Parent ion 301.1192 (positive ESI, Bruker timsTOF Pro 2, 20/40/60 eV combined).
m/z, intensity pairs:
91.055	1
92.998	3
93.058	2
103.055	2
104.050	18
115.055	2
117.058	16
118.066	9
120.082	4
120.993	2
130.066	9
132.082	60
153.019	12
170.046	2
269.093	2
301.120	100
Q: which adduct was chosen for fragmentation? [M+H]+
Deduce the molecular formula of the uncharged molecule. C16H16N2O4
SMILES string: COC(=O)c1coc(C(=O)NCC2(c3ccncc3)CC2)c1
